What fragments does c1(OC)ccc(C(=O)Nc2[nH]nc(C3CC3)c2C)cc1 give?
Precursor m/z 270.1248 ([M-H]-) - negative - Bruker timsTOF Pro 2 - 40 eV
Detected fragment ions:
<mz>92.0272 135.0805 162.0673</mz>
<intensity>0.05 0.16 1.00</intensity>
<assignment>"C4H2N3-" "" "C8H8N3O-"</assignment>
